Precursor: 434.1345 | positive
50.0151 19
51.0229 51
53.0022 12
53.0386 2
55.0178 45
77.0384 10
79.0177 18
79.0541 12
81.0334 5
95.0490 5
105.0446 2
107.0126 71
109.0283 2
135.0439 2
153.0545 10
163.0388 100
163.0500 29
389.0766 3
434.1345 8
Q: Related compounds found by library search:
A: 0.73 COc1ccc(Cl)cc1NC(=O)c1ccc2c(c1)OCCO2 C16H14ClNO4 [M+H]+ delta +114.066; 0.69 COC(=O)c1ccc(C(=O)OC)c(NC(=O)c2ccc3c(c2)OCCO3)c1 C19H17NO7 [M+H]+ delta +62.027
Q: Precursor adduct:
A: [M+H]+
Q: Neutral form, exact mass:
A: 433.1272
Q: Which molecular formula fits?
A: C21H21F2N3O3S
Q: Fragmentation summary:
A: 107.0126 C6H3O2+, 79.0541 C6H7+, 79.0177 C5H3O+, 77.0384 C6H5+, 51.0229 C4H3+
Q: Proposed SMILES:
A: CN(C)CCCN(C(=O)c1ccc2c(c1)OCCO2)c1nc2c(F)cc(F)cc2s1
Q: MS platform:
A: Orbitrap ID-X, MSn scans merged into one pseudo-MS2
Q: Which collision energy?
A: stepped or merged NCE 20/30/40/60
